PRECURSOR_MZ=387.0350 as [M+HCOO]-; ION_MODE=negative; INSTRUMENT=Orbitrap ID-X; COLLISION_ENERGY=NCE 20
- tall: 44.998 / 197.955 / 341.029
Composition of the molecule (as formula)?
C17H15BrN2O
Which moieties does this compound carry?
amide, benzene ring, indole, aryl bromide
Deduced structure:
Cc1cc2cc(CNC(=O)c3ccc(Br)cc3)ccc2[nH]1
